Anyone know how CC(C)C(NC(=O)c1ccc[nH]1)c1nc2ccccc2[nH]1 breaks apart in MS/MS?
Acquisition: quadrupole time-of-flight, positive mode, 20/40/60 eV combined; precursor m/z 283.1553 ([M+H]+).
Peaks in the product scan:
283.1562 14
216.1138 3
190.1348 46
173.1081 100
158.0843 20
157.0767 10
145.0765 2
132.0685 13
131.0609 7
119.0608 15
94.0288 10
92.0496 5
